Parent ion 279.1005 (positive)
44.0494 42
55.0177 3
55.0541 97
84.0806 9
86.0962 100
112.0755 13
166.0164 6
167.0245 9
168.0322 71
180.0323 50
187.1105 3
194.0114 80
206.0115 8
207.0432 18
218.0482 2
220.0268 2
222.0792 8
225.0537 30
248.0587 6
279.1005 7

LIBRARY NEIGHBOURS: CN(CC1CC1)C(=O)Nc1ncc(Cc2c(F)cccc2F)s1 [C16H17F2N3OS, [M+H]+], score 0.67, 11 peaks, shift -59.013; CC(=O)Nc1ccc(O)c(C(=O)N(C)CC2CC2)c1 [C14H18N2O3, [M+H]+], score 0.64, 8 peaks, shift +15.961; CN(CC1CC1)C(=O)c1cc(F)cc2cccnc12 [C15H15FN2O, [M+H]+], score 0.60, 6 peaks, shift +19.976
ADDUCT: [M+H]+
FORMULA: C13H15ClN4O
GROUPS: urea; benzene ring; pyrazole; aryl chloride
SMILES: CN(CC1CC1)C(=O)Nc1ccc(Cl)c2cn[nH]c12
INSTRUMENT: Orbitrap ID-X
COLLISION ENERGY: 30% (normalized)
